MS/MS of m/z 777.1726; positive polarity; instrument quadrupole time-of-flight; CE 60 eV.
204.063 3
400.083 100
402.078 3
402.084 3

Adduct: [2M+Na]+
Neutral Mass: 377.0933
Formula: C18H19NO6S
Fragments: 400.083 C18H19NNaO6S+
Rdbe: 10
Smiles: CCS(=O)(=O)c1ccccc1C(=O)Nc1cccc(OCC(=O)OC)c1
